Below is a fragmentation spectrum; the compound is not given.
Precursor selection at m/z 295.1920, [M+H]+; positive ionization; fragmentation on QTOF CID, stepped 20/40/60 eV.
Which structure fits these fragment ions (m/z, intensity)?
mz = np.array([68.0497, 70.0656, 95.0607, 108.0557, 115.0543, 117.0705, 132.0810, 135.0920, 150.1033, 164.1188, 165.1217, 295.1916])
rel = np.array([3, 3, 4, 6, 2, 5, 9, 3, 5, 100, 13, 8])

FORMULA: C18H22N4
SMILES: c1ccc2c(c1)CCC2NCc1cnc(N2CCCC2)nc1
